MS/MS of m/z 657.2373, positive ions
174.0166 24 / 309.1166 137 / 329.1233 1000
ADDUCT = [2M+H]+
NEUTRAL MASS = 328.1147
FORMULA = C14H15F3N4O2
INSTRUMENT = Bruker timsTOF Pro 2
COLLISION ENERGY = 40 eV
CCS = 230.6
